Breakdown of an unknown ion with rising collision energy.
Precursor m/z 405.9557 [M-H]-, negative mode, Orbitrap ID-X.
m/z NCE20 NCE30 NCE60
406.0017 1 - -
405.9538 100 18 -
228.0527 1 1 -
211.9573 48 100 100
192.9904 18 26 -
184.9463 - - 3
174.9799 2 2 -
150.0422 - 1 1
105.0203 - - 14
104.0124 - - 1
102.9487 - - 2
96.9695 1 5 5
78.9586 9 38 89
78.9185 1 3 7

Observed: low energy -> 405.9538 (C10H10BrN5O6P-) base peak; high energy -> 211.9573 (C5H3BrN5-) base peak.
Q: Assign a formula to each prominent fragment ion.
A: 211.9573 C5H3BrN5-, 192.9904 C5H6O6P-, 78.9586 O3P-
Q: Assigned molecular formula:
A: C10H11BrN5O6P
Q: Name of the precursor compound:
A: 8-Br-cAMP
Q: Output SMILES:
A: Nc1ncnc2c1nc(Br)n2C1OC2COP(=O)(O)OC2C1O
